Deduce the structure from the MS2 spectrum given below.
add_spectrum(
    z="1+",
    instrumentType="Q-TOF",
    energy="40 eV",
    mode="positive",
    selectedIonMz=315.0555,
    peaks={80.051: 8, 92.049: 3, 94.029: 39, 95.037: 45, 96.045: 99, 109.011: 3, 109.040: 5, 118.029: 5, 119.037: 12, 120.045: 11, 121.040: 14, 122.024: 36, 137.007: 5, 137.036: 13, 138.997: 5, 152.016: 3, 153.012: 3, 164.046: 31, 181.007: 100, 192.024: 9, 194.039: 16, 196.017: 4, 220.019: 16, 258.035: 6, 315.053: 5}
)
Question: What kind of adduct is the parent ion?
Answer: [M+H]+
Question: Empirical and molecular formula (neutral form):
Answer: C14H10N4O3S
Question: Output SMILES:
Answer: O=C(Nc1nnc(C=Cc2ccco2)s1)c1cncc(O)c1
